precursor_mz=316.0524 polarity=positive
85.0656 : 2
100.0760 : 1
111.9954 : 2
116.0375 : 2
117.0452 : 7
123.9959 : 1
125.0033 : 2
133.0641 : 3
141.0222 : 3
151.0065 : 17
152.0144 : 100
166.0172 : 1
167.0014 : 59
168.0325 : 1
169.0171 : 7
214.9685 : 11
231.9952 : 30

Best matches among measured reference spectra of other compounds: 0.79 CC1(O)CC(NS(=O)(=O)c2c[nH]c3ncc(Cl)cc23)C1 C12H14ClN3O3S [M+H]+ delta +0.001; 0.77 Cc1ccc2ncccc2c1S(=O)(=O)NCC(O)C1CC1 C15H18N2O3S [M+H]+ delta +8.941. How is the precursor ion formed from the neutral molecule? [M+H]+. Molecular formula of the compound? C12H14ClN3O3S. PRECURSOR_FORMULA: C12H15ClN3O3S+. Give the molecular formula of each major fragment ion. 231.9952 C7H7ClN3O2S+, 214.9685 C7H4ClN2O2S+, 151.0065 C7H4ClN2+, 117.0452 C7H5N2+. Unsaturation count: 7. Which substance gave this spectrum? 5-chloro-N-(1-methoxybut-3-en-2-yl)-1H-pyrrolo[2,3-b]pyridine-3-sulfonamide. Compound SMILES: C=CC(COC)NS(=O)(=O)c1c[nH]c2ncc(Cl)cc12. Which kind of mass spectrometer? Bruker timsTOF Pro 2. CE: 40 eV. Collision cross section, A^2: 172.4.
